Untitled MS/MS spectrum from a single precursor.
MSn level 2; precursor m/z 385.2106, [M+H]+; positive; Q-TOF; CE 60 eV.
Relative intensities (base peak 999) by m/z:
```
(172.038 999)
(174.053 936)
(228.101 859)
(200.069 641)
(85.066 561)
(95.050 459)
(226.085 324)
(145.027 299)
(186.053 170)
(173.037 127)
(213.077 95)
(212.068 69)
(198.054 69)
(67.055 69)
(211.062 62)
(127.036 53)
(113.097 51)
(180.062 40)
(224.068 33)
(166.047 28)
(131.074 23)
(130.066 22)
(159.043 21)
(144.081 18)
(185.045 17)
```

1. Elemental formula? C20H27F3N2O2
2. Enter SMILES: CCOC1(C(=O)NC2CCN(c3cccc(C(F)(F)F)c3)CC2)CCCC1
3. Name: 1-ethoxy-N-{1-[3-(trifluoromethyl)phenyl]piperidin-4-yl}cyclopentane-1-carboxamide
